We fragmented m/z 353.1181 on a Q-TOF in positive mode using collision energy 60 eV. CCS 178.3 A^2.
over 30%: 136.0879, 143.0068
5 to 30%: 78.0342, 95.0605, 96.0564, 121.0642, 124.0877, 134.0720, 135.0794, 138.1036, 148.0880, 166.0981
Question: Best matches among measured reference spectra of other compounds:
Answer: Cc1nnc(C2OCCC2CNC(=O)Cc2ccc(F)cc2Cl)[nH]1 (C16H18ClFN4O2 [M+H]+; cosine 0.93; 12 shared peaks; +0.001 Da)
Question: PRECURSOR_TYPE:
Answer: [M+H]+
Question: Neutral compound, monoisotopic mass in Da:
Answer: 352.1102
Question: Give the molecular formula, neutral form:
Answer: C16H18ClFN4O2
Question: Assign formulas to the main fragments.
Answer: 143.0068 C7H5ClF+, 78.0342 C5H4N+
Question: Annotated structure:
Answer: Cc1nnc(C2OCCC2CNC(=O)Cc2c(F)cccc2Cl)[nH]1
